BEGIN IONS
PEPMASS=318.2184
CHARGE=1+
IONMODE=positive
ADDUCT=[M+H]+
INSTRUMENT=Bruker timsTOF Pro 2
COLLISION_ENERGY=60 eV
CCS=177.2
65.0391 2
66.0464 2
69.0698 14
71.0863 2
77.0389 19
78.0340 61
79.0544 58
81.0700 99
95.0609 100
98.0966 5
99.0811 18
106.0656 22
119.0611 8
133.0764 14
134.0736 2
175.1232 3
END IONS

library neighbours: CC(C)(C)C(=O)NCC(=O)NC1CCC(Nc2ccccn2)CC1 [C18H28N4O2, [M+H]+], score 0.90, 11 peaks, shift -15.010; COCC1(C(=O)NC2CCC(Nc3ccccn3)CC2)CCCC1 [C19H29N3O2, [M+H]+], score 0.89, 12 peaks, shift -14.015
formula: C18H27N3O2
precursor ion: C18H28N3O2+
fragments: 106.0656 C7H8N+; 99.0811 C6H11O+; 95.0609 C5H7N2+; 81.0700 C6H9+; 79.0544 C6H7+; 78.0340 C5H4N+; 77.0389 C6H5+; 69.0698 C5H9+
smiles: CC1(C(=O)NC2CCC(Nc3ccccn3)CC2)CCOCC1
